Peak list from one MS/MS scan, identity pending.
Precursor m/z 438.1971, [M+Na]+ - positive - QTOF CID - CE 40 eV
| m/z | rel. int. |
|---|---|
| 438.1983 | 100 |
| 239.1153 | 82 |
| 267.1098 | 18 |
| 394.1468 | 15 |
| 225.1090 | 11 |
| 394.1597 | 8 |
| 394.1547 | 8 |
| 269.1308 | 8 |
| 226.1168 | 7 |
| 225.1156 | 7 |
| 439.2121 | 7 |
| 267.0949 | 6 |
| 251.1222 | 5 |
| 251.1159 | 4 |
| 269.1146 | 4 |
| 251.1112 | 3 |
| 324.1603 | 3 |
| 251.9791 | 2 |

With [M+Na]+ as the ion type, we get M = 438.1971 - 22.9892 = 415.2079.
Exam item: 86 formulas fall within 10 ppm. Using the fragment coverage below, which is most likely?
C18H25N9O3 -0.4 ppm, 92%
C23H27F2N3O2 +1.8 ppm, 92%
C23H30FN3OS -3.6 ppm, 93%
Fragments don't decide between C23H27F2N3O2 and C23H30FN3OS here. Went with C23H27F2N3O2 (+1.8 ppm, RDBE 11).
What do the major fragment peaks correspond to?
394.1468 C21H21F2N2NaO2+, loss of C2H6N
267.1098 C14H16N2NaO2+, loss of C9H11F2N
251.1159 C14H16N2NaO+, loss of C9H11F2NO
239.1153 C13H16N2NaO+, loss of C10H11F2NO
Fragment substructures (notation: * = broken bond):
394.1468 *C(C(=O)NCc1cccc(C(=O)N2CCCCC2)c1)c1c(F)cccc1F
267.1098 *C(=O)NCc1cccc(C(=O)N2CCCCC2)c1
239.1153 *NCc1cccc(C(=O)N2CCCCC2)c1
This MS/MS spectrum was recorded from CN(C)C(C(=O)NCc1cccc(C(=O)N2CCCCC2)c1)c1c(F)cccc1F, which has the formula C23H27F2N3O2.
